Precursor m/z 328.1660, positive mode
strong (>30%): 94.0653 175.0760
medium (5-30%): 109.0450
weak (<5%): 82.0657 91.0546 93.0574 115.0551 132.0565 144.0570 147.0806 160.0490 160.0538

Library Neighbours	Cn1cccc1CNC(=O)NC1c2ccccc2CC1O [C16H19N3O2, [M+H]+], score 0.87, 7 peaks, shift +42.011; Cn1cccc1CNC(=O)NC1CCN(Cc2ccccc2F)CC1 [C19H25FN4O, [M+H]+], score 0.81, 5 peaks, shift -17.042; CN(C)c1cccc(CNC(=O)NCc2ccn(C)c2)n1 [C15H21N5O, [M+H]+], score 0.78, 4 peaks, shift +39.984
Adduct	[M+H]+
Neutral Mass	327.1583
Formula	C18H21N3O3
Smiles	c12cccc(OC)c1oc(C(C)NC(=O)NCc1cccn1C)c2
Instrument	Bruker timsTOF Pro 2
Collision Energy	40 eV
Ccs	177.7
